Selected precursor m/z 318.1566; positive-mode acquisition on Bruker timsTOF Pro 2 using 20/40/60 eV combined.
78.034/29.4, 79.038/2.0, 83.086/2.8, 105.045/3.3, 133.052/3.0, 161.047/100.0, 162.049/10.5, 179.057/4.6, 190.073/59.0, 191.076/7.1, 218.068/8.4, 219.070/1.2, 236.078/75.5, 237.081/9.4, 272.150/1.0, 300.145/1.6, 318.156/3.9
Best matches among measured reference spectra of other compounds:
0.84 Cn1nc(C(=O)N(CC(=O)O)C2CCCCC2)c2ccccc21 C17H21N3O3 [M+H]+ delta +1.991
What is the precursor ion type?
[M+H]+
Determine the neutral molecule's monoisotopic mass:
317.1488
Formulas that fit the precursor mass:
C8H25ClN7O2P (-0.8 ppm), C15H19N5O3 (+1.7 ppm), C13H21F2N5S (+2.4 ppm), C12H26ClF2N3S (-3.4 ppm); 31 CHNOPSFCl formulas within 10 ppm
Predicted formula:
C15H19N5O3
Label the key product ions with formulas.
236.078 C9H10N5O3+, 218.068 C9H8N5O2+, 190.073 C8H8N5O+, 161.047 C7H5N4O+
Which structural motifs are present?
carboxylic acid, amide, pyridine
2D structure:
Cn1nnc2c(C(=O)N(CC(=O)O)C3CCCCC3)ccnc21
